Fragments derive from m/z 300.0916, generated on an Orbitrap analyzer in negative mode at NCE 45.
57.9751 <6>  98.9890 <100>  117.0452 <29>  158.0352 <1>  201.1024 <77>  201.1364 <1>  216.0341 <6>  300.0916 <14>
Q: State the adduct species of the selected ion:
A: [M-H]-
Q: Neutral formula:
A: C14H15N5OS
Q: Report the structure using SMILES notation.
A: CC(C)CC(=O)Nc1cccc(-c2nn3cnnc3s2)c1
